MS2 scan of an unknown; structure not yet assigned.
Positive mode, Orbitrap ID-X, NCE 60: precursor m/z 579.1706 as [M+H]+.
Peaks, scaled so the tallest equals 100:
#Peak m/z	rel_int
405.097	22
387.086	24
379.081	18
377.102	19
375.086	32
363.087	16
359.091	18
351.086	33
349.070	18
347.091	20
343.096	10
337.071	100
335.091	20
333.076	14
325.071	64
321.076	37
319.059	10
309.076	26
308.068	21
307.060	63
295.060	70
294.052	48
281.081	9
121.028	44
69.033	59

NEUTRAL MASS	578.1636
PRECURSOR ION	C27H31O14+
FORMULA	C27H30O14
RDBE	13
CLASS	Phenylpropanoids and polyketides / Flavonoids
GROUPS	phenol, alcohol, benzene ring
SMILES	CC1OC(c2c(O)c(C3OC(CO)C(O)C(O)C3O)c3oc(-c4ccc(O)cc4)cc(=O)c3c2O)C(O)C(O)C1O
NAME	Isoviolanthin
REPORTED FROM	Angiopteris evecta
